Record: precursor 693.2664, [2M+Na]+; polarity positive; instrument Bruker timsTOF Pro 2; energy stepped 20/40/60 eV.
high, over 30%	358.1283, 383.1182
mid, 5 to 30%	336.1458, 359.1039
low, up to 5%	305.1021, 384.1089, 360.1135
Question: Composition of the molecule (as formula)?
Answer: C18H17N5O2
Question: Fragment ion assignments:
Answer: 358.1283 C18H17N5NaO2+, 305.1021 C17H13N4O2+
Question: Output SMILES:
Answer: n1(-c2ccnc(C(=O)Nc3cccc(C(=O)NC)c3C)c2)cccn1
Question: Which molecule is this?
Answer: N-[2-methyl-3-(methylcarbamoyl)phenyl]-4-(1H-pyrazol-1-yl)pyridine-2-carboxamide
